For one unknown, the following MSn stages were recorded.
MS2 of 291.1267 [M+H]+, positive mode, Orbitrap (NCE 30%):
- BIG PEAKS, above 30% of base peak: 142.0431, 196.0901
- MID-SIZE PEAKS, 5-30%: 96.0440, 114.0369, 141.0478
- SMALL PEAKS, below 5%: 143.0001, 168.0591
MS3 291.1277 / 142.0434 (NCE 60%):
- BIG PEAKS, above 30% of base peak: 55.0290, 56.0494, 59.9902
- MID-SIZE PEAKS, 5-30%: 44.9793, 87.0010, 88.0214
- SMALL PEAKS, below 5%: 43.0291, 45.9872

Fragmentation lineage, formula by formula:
C14H19N4OS+, minus C9H11NO gives C5H8N3S+
Formula	C14H18N4OS
Smiles	c1ccc(OC2CCN(c3nc(CC)ns3)CC2)nc1
